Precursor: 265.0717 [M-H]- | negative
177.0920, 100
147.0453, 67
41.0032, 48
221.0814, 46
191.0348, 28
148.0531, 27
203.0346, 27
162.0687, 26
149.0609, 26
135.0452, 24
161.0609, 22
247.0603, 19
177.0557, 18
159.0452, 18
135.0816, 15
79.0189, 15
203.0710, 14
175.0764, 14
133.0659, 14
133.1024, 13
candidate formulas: C13H14O6 (-0.2 ppm), C14H18OS2 (-3.5 ppm), C10H15FO7 (-4.5 ppm), C8H14F4O5 (+4.7 ppm), C14H15FO2S (+4.9 ppm); 14 CHNOPSFCl formulas within 5 ppm
formula: C13H14O6
fragments: 221.0814 C12H13O4-, 191.0348 C10H7O4-, 177.0920 C11H13O2-, 147.0453 C9H7O2-, 41.0032 C2HO-
class: Benzoic acids and derivatives
np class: Shikimates and Phenylpropanoids; Coumarins
name: Dihydrocitrinone
smiles: Cc1c(O)c(C(=O)O)c(O)c2c1C(C)C(C)OC2=O
reported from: Penicillium citrinum
instrument: Orbitrap ID-X
collision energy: NCE 60%
